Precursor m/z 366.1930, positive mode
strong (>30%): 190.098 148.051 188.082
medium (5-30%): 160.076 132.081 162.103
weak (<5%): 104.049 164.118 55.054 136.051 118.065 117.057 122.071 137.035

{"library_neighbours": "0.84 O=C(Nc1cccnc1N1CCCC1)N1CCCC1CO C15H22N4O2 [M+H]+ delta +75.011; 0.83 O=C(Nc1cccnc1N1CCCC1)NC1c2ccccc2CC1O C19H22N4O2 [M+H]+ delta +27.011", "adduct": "[M+H]+", "candidate_formulas": "C14H28ClF4N3O (+0.1 ppm), C17H32FNO2S2 (-0.3 ppm), C11H25FN9O2P (+1.2 ppm), C20H23N5O2 (+1.5 ppm), C9H26ClF2N9O2 (-2.4 ppm); 21 CHNOPSFCl formulas within 5 ppm", "formula": "C20H23N5O2", "fragments": "190.098 C10H12N3O+, 188.082 C10H10N3O+, 164.118 C9H14N3+, 162.103 C9H12N3+, 160.076 C10H10NO+, 148.051 C7H6N3O+, 132.081 C9H10N+, 104.049 C7H6N+", "smiles": "O=C(Nc1ccc(N2CCCC2)nc1)NC1CC(=O)N(c2ccccc2)C1", "instrument": "Orbitrap ID-X", "collision_energy": "NCE 60%"}
